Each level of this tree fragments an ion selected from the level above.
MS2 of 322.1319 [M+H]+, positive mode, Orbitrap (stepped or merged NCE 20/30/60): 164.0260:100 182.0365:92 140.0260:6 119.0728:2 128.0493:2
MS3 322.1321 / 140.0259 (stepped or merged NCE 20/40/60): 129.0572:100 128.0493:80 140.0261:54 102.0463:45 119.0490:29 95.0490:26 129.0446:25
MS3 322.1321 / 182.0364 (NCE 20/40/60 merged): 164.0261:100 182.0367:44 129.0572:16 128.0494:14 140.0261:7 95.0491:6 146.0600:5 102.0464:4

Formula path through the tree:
C16H21ClN3O2+, minus C9H14N2O2 gives C7H7ClN+
C16H21ClN3O2+, minus C7H12N2O gives C9H9ClNO+
Q: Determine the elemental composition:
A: C16H20ClN3O2
Q: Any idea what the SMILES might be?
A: CCNc1ccc(Cl)cc1C(=O)N1CCN(C2CC2)C(=O)C1
